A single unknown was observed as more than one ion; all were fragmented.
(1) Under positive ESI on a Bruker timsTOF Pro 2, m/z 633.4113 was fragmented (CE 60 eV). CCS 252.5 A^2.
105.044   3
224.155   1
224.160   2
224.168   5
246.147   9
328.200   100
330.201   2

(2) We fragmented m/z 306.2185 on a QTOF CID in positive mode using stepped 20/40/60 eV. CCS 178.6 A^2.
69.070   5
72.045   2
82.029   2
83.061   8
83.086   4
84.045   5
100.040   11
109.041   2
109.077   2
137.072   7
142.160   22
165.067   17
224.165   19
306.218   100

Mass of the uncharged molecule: 305.2110 from 633.4113 as [2M+Na]+, 305.2112 from 306.2185 as [M+H]+.
FORMULA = C17H27N3O2
FRAGMENTS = from the [2M+Na]+ precursor, 328.200 C17H27N3NaO2+; 105.044 C6H5N2+
SMILES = CC(C)CC1CCCCN1C(=O)CCc1nc(C2CC2)no1
